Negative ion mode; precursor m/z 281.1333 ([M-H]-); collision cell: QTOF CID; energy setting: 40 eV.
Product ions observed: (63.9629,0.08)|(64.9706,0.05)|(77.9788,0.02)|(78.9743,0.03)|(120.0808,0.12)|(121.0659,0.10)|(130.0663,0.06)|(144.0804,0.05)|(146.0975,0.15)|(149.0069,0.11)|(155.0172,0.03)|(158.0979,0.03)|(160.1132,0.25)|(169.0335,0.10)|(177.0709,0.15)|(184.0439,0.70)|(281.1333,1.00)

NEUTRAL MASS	282.1402
PRECURSOR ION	C14H21N2O2S-
FRAGMENTS	184.0439 C8H10NO2S-; 169.0335 C8H9O2S-; 149.0069 C8H5OS-; 64.9706 HO2S-; 63.9629 O2S-
FORMULA	C14H22N2O2S
RDBE	5
GROUPS	secondary amine; sulfonamide; benzene ring; piperidine
SMILES	CCc1ccccc1S(=O)(=O)NC1CCNCC1C
